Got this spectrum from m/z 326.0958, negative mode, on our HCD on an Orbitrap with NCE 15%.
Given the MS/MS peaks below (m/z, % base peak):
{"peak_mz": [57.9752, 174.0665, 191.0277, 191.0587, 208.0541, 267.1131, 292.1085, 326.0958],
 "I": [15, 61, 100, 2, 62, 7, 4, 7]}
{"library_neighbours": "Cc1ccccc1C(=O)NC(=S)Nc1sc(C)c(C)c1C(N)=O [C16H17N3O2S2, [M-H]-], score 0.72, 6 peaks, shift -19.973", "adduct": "[M-H]-", "candidate_formulas": "C15H19FNO4P (-1.5 ppm), C17H17N3O2S (-3.3 ppm), C10H22N3O5PS (+4.0 ppm); 30 CHNOPSFCl formulas within 5 ppm", "formula": "C17H17N3O2S", "fragments": "208.0541 C9H10N3OS-, 191.0277 C9H7N2OS-, 57.9752 CNS-", "smiles": "CC(=O)Nc1cccc(NC(=S)NC(=O)Cc2ccccc2)c1"}
